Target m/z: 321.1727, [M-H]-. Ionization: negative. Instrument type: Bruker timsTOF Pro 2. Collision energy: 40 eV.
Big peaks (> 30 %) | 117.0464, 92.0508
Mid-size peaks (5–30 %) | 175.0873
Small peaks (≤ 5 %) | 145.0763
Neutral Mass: 322.1794
Formula: C19H22N4O
Smiles: CCn1c(C(C)NCC(=O)Nc2ccccc2)nc2ccccc21
